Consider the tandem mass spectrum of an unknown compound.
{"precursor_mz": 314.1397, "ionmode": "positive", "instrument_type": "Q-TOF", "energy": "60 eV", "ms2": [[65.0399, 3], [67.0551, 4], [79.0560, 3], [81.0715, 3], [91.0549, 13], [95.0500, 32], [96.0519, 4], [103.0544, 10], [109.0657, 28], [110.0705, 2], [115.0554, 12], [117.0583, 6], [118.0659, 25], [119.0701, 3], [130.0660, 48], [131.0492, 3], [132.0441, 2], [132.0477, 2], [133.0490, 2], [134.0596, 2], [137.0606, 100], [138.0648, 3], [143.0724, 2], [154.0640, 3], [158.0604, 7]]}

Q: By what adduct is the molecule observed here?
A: [M+H]+
Q: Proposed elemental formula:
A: C18H19NO4
Q: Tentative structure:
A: c1cccc2c1N(C(=O)c1c(C)oc(C)c1C)CC2CC(=O)O
